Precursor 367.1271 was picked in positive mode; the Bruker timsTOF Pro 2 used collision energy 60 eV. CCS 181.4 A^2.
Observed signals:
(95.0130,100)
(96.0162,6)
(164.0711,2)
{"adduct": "[M+H]+", "neutral_mass": "366.1191", "formula": "C18H17F3N2O3", "precursor_ion": "C18H18F3N2O3+", "fragments": "95.0130 C5H3O2+", "name": "1-(furan-2-carbonyl)-N-{[3-(trifluoromethyl)phenyl]methyl}pyrrolidine-2-carboxamide", "smiles": "O=C(NCc1cccc(C(F)(F)F)c1)C1CCCN1C(=O)c1ccco1"}
